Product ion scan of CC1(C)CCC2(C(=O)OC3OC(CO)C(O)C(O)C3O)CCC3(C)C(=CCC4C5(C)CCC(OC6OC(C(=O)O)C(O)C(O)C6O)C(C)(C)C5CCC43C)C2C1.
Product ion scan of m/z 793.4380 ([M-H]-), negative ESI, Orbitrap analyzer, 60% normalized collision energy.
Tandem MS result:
• 497.362|0.08 "C32H49O4-"
• 455.352|0.11 "C30H47O3-"
• 113.024|0.34 "C5H5O3-"
• 99.009|0.11 "C4H3O3-"
• 95.014|0.12 "C5H3O2-"
• 87.008|0.09 "C3H3O3-"
• 85.029|0.93 "C4H5O2-"
• 83.014|0.07 "C4H3O2-"
• 75.008|1.00 "C2H3O3-"
• 72.993|0.11 "C2HO3-"
• 71.013|0.19 "C3H3O2-"
• 59.013|0.19 "C2H3O2-"
• 57.034|0.12 "C3H5O-"
